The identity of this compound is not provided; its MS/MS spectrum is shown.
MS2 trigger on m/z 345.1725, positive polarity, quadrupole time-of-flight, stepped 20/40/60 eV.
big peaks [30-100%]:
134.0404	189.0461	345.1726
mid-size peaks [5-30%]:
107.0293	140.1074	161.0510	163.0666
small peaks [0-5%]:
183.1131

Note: [M+H]+ assumed; M = 345.1725 - 1.0073 = 344.1652 Da.
10 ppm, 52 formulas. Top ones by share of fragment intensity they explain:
C12H29ClN4O3S +1.0 ppm, 88%
C18H21FN4O2 +1.1 ppm, 100%
C11H29N4O4PS +1.5 ppm, 89%
C13H24N6O3S +6.3 ppm, 97%
Consensus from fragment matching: C18H21FN4O2 (+1.1 ppm error, RDBE 10).
Assign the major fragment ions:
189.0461 C10H6FN2O+, loss of C8H16N2O
183.1131 C9H15N2O2+, loss of C9H7FN2
163.0666 C9H8FN2+, loss of C9H14N2O2
161.0510 C9H6FN2+, loss of C9H16N2O2
140.1074 C8H14NO+, loss of C10H8FN3O
For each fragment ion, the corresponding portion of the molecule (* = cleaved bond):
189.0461 *C(=O)c1cncn1-c1ccc(F)cc1
183.1131 *C(=O)NCC1CN(C2CC2)CCO1
163.0666 *c1cncn1-c1ccc(F)cc1
161.0510 *c1cncn1-c1ccc(F)cc1
Match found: C18H21FN4O2 / O1CCN(C2CC2)CC1CNC(=O)c1cncn1-c1ccc(F)cc1
